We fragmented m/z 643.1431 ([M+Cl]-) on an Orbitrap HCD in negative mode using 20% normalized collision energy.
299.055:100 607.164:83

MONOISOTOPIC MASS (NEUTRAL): 608.1741. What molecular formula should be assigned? C28H32O15. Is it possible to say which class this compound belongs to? Flavonoids / Flavonoid glycosides. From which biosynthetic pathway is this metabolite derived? Shikimates and Phenylpropanoids > Flavonoids. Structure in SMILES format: COc1ccc(-c2cc(=O)c3c(O)cc(OC4OC(COC5OC(C)C(O)C(O)C5O)C(O)C(O)C4O)cc3o2)cc1O. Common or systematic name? diosmin. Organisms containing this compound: Citrus reticulata, Citrus deliciosa, Pratia nummularia, among others.
